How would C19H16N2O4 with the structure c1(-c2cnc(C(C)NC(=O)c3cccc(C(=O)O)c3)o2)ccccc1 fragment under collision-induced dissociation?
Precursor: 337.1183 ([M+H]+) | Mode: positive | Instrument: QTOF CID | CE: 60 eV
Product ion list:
117.0702 100
115.0545 95
91.0546 52 C7H7+
121.0288 33 C7H5O2+
105.0337 29 C7H5O+
149.0248 19 C8H5O3+
172.0761 14 C11H10NO+
77.0393 13 C6H5+
127.0543 9
65.0392 7
103.0545 7
130.0654 7 C9H8N+
93.0338 6 C6H5O+
